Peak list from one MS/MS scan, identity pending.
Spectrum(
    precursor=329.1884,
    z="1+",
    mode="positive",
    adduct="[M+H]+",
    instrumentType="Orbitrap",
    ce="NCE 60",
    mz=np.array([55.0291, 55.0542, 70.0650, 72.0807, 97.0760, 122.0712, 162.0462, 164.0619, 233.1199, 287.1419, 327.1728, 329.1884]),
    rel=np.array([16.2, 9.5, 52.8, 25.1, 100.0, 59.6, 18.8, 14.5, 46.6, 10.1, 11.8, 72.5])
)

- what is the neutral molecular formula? C17H21FN6
- Resolved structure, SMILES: c1(Nc2ccc(F)cc2)nc(N2CCCC2)nc(N2CCCC2)n1
